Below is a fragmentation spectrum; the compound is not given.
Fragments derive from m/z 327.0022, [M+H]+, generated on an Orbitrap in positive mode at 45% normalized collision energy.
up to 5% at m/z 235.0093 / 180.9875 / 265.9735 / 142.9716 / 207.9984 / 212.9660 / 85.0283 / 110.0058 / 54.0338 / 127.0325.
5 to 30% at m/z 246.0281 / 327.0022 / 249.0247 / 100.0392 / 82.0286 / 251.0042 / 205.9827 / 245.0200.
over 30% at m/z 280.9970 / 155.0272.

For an [M+H]+ ion, the uncharged species has mass 327.0022 - 1.0073 = 325.9949 Da.
Accurate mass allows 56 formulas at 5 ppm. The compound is C13H11ClN2O2S2 (-0.4 ppm, 9 rings plus double bonds).
Identify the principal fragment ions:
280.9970 C12H10ClN2S2+, loss of formic acid (or H2O + CO) (CH2O2)
265.9735 C11H7ClN2S2+, loss of C2H5O2
251.0042 C11H8ClN2OS+, loss of C2H4OS
246.0281 C12H10N2S2+, loss of CH2ClO2
245.0200 C12H9N2S2+, loss of CH3ClO2
235.0093 C11H8ClN2S+, loss of C2H4O2S
205.9827 C10H5ClNS+, loss of C3H7NO2S
155.0272 C6H7N2OS+, loss of C7H5ClOS
142.9716 C6H4ClS+, loss of C7H8N2O2S
Proposed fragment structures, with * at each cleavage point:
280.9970 *Cc1cnc(SC)nc1Sc1ccc(Cl)cc1
265.9735 *c1cnc(SC)nc1Sc1ccc(Cl)cc1
246.0281 *Cc1cnc(SC)nc1Sc1ccc(*)cc1
245.0200 *Cc1cnc(SC)nc1Sc1ccc(*)cc1
With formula C13H11ClN2O2S2, the structure that explains the spectrum is CSc1ncc(CC(=O)O)c(Sc2ccc(Cl)cc2)n1.
Caveat: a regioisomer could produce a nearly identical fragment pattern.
